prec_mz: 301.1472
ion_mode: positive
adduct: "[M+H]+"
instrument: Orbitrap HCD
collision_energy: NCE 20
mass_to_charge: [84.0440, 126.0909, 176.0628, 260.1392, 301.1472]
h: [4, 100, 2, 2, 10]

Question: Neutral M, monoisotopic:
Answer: 300.1398
Question: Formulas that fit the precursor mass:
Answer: C13H18F2N4O2 (+0.5 ppm), C15H24O4S (+1.3 ppm), C16H20N4S (-3.1 ppm), C12H22F2O6 (+4.9 ppm); 16 CHNOPSFCl formulas within 5 ppm
Question: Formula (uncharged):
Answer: C13H18F2N4O2
Question: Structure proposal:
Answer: N(C(=O)c1cc(C(F)F)n(C)n1)C1CC(=O)N(C(C)C)C1
Question: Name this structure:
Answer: 5-(difluoromethyl)-1-methyl-N-[5-oxo-1-(propan-2-yl)pyrrolidin-3-yl]-1H-pyrazole-3-carboxamide
